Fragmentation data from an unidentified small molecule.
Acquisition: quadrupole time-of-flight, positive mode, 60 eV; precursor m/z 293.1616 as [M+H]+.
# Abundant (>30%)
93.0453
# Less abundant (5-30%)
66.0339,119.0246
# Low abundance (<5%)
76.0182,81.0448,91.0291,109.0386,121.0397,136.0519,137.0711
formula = C14H20N4O3
smiles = CC1(C)CC(NC(=O)Nc2ccc(C(N)=O)nc2)CCO1
name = 5-{[(2,2-dimethyloxan-4-yl)carbamoyl]amino}pyridine-2-carboxamide
